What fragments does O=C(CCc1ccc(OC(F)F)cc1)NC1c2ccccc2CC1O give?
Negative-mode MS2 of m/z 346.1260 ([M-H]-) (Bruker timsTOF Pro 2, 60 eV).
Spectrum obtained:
# dominant, > 30 %
91.0556 [C7H7-] 116.0501 [C8H6N-] 119.0494 [C8H7O-] 130.0420 [C9H6O-] 130.0661 [C9H8N-] 131.0491 [C9H7O-] 143.0314 [C7H5F2O-] 146.0615 [C9H8NO-] 147.0439 [C9H7O2-] 148.0765 [C9H10NO-] 169.0478 [C9H7F2O-]
# intermediate, 5–30 %
121.0453 [C8H6F-]
